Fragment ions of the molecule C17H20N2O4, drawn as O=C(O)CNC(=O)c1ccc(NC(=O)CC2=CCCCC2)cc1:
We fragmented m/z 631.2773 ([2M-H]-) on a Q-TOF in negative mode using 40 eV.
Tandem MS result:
149.0722 = 3 "C8H9N2O-"; 212.1084 = 6 "C14H14NO-"; 214.1242 = 5 "C14H16NO-"; 271.1459 = 21 "C16H19N2O2-"; 315.1351 = 100 "C17H19N2O4-"
